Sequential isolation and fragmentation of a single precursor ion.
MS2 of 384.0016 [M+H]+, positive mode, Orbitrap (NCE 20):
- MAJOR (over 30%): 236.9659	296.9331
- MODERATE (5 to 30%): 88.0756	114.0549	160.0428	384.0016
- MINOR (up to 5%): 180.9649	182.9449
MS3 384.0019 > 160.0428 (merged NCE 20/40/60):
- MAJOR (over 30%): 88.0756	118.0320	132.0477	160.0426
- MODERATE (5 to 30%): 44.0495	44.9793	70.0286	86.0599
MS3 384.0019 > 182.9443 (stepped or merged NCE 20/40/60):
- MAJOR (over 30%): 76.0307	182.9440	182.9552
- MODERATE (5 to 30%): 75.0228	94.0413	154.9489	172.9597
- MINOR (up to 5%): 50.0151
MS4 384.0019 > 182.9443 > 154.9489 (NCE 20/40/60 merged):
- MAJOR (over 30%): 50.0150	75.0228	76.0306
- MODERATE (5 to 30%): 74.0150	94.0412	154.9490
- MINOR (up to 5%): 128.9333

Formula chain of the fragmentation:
C14H15BrN3O3S+ -(C8H5BrN2O)-> C6H10NO2S+
1. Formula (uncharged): C14H14BrN3O3S
2. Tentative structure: O=C(CSc1nnc(-c2cccc(Br)c2)o1)N1CCOCC1
